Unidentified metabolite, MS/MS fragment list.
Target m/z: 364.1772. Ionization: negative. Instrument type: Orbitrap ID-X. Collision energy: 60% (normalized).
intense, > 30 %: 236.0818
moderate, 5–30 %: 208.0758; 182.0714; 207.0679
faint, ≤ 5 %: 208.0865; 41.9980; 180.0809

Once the [M-H]- adduct is accounted for, M = 364.1772 + 1.0073 = 365.1845 Da.
For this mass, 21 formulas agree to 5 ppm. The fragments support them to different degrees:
C15H24ClN9 +0.4 ppm, 95%
C12H24F5N5O2 -1.5 ppm, 89%
C20H23N5O2 -1.9 ppm, 100%
C11H25FN9O2P -2.2 ppm, 91%
C12H25ClFN9O -2.7 ppm, 88%
Fragment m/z 208.0865 (C13H10N3-) is derivable from C20H23N5O2 only; C15H24ClN9 lacks the atoms for it.
We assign C20H23N5O2, which fits the MS/MS peaks best (-1.9 ppm; RDBE = 12).
Product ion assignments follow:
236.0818 C14H10N3O-, loss of C6H12N2O
208.0865 C13H10N3-, loss of C7H12N2O2
182.0714 C11H8N3-, loss of C9H14N2O2
Hence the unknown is c12c(nc3cc(-c4ccccc4)[nH]n3c1=O)CCN(C(=O)N(CC)CC)C2, corresponding to C20H23N5O2.
